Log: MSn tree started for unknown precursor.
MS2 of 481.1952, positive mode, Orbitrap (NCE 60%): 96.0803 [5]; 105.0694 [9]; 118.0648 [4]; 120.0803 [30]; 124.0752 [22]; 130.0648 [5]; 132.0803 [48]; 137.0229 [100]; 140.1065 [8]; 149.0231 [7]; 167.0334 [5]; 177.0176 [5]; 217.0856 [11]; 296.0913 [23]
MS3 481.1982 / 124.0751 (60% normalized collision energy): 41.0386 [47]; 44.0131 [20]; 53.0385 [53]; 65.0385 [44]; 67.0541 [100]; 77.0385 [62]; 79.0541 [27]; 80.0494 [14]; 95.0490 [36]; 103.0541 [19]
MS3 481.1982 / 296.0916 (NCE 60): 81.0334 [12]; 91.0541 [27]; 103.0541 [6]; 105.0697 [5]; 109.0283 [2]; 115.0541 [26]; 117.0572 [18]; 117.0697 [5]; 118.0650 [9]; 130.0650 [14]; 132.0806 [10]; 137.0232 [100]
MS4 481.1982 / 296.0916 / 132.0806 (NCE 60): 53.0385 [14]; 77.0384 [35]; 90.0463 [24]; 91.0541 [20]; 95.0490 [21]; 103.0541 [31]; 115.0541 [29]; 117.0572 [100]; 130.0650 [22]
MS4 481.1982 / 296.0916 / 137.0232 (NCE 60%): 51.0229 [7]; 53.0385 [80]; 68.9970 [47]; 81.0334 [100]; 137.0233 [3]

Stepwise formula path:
C26H29N2O7+, minus C19H19NO6 gives C7H10NO+
C26H29N2O7+, minus C9H15NO3 gives C17H14NO4+, minus C8H4O4 gives C9H10N+
C26H29N2O7+, minus C9H15NO3 gives C17H14NO4+, minus C10H9NO gives C7H5O3+
What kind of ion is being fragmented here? [M+H]+. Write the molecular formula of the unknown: C26H28N2O7. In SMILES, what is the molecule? CC(=O)N1CCC2(CC1)CC(=O)c1ccc(OCC(=O)NC(Cc3ccccc3)C(=O)O)cc1O2.
